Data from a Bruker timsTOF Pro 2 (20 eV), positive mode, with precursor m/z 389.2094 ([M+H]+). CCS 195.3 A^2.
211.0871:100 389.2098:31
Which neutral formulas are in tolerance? C21H28F4O2 (-1.1 ppm), C22H24N6O (+2.5 ppm), C14H25F5N6O (+2.9 ppm), C24H30F2S (-3.9 ppm), C11H26F2N8O5 (+7.0 ppm); 76 CHNOPSFCl formulas within 10 ppm. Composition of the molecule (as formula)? C22H24N6O. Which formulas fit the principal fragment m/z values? 211.0871 C13H11N2O+. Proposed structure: CN(c1ccccc1)c1ccc(C(=O)NC2CCN(c3cccnn3)CC2)cn1. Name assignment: 6-[methyl(phenyl)amino]-N-[1-(pyridazin-3-yl)piperidin-4-yl]pyridine-3-carboxamide.
